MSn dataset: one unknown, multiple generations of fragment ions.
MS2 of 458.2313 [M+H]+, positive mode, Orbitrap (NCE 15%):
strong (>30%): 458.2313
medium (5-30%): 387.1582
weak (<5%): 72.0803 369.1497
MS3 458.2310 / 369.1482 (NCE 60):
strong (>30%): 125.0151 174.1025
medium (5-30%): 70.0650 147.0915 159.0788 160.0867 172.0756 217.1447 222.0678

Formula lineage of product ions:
C24H33ClN5O2+, minus C4H11NO gives C20H22ClN4O+
Question: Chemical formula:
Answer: C24H32ClN5O2
Question: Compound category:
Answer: Diazinanes / Piperazines
Question: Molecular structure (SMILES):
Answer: c1cc(C(CNC(C)C)C(=O)N2CCN(c3ncnc4c3C(C)CC4O)CC2)ccc1Cl
Question: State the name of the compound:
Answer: Ipatasertib
